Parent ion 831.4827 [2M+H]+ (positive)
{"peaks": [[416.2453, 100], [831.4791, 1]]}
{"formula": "C25H29N5O", "fragments": "416.2453 C25H30N5O+", "instrument": "Bruker timsTOF Pro 2", "collision_energy": "20 eV", "ccs": "283.3"}
